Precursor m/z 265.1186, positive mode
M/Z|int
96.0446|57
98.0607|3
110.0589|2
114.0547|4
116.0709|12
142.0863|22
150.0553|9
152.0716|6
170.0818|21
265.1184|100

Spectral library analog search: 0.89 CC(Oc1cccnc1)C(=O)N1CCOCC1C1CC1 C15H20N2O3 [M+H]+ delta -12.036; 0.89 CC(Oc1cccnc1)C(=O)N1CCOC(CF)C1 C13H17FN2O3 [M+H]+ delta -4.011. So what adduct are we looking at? [M+H]+. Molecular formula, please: C13H16N2O4. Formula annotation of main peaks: 170.0818 C8H12NO3+, 152.0716 C8H10NO2+, 150.0553 C8H8NO2+, 142.0863 C7H12NO2+, 116.0709 C5H10NO2+, 114.0547 C5H8NO2+, 96.0446 C5H6NO+. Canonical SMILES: c1ncccc1OC(C)C(=O)N1CCC(C(=O)O)C1. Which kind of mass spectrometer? Bruker timsTOF Pro 2. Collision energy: 20 eV. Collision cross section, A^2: 156.2.
